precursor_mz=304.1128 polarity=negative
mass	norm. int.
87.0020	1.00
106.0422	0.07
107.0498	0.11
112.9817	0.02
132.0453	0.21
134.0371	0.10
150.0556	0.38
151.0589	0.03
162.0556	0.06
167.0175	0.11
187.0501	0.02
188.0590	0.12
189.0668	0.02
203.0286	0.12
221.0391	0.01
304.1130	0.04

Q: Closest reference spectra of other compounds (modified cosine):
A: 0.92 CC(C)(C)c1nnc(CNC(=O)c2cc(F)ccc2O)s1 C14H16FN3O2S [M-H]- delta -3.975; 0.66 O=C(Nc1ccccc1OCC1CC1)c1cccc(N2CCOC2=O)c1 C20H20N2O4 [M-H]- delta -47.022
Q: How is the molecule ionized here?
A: [M-H]-
Q: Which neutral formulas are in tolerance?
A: C15H19N3O2S (+0.9 ppm), C12H17F6NO (-4.4 ppm), C7H15F4N7O2 (-7.4 ppm), C12H21Cl2N5 (+8.8 ppm); 39 CHNOPSFCl formulas within 10 ppm
Q: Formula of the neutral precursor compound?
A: C15H19N3O2S
Q: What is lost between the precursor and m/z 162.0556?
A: C6H10N2S
Q: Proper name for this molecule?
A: N-[(5-tert-butyl-1,3,4-thiadiazol-2-yl)methyl]-2-hydroxy-3-methylbenzamide
Q: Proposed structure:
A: CC(C)(C)c1nnc(CNC(=O)c2cccc(C)c2O)s1
Q: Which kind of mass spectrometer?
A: Bruker timsTOF Pro 2
Q: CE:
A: 40 eV
Q: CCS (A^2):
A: 179.2
